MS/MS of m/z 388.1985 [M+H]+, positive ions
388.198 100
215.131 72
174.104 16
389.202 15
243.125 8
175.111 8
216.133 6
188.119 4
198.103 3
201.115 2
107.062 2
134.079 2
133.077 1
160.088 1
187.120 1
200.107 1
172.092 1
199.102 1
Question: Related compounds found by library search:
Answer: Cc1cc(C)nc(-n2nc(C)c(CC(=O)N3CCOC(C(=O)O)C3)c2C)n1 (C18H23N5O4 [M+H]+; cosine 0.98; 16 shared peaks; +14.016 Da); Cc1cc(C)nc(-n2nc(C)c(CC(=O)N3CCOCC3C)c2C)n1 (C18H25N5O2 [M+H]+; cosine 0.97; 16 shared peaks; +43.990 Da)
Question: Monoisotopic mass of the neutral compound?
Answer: 387.1907
Question: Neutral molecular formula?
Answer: C19H25N5O4
Question: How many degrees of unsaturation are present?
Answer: 10
Question: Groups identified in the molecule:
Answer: carboxylic acid, amide, morpholine, pyrazole, pyrimidine
Question: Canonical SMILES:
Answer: Cc1cc(C)nc(-n2nc(C)c(CC(=O)N3CCOC(CC(=O)O)C3)c2C)n1
Question: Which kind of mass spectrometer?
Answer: Bruker timsTOF Pro 2
Question: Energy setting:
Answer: 20/40/60 eV combined
Question: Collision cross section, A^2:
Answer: 198.8
